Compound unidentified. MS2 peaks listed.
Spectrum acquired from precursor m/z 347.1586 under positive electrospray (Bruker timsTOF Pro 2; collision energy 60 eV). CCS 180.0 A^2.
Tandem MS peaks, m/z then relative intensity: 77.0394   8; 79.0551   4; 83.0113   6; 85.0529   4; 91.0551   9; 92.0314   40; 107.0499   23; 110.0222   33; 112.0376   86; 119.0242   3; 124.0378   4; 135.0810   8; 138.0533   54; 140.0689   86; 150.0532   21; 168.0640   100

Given [M+H]+, one obtains M = 347.1586 - 1.0073 = 346.1513 Da.
At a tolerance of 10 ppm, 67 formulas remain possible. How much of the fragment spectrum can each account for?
C11H19FN8O4 0.0 ppm, 100%
C12H23N6O4P -1.5 ppm, 100%
C16H21F3N2O3 +2.6 ppm, 100%
C14H18N8O3 +3.3 ppm, 100%
The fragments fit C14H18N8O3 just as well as C16H21F3N2O3, but the true formula is C16H21F3N2O3 (+2.6 ppm, RDBE 6).
So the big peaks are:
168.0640 C6H9F3NO+, loss of C10H13NO2
140.0689 C5H9F3N+, loss of C11H13NO3
138.0533 C5H7F3N+, loss of C11H15NO3
112.0376 C3H5F3N+, loss of C13H17NO3
92.0314 C3H4F2N+, loss of C13H18FNO3
Top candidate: N-[(3-ethoxyphenyl)methyl]-4-(2,2,2-trifluoroethyl)morpholine-3-carboxamide, C16H21F3N2O3, SMILES CCOc1cccc(CNC(=O)C2COCCN2CC(F)(F)F)c1
